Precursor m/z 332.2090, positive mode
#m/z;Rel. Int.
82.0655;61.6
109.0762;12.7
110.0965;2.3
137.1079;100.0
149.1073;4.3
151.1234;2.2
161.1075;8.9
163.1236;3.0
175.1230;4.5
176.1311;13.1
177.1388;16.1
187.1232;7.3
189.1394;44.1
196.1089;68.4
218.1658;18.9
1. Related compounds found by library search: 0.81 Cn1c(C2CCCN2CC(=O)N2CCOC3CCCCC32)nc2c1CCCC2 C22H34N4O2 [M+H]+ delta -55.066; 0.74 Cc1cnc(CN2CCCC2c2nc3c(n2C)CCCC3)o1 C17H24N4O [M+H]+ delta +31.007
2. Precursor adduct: [M+H]+
3. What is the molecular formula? C17H25N5O2
4. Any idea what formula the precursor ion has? C17H26N5O2+
5. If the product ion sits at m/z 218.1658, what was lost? C4H6N2O2
6. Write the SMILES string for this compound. COCc1nc(CN2CCCC2c2nc3c(n2C)CCCC3)no1
7. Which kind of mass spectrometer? Bruker timsTOF Pro 2
8. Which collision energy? 40 eV
9. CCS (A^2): 174.9
